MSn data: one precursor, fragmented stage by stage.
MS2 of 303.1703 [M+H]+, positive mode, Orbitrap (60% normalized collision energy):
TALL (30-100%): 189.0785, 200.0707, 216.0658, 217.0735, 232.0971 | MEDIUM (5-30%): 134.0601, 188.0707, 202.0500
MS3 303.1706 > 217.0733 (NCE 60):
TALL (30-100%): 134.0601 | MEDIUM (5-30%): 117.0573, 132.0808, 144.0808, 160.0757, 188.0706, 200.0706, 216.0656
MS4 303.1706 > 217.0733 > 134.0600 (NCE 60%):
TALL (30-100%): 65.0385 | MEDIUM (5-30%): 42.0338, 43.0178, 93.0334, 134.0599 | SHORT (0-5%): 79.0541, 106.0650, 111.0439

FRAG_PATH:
C17H23N2O3+ -(C5H12N)-> C12H11NO3+
Formula: C17H22N2O3
Smiles: c12c(OC)ccc(OC)c1[nH]c(C)c(CN1CCCC1)c2=O
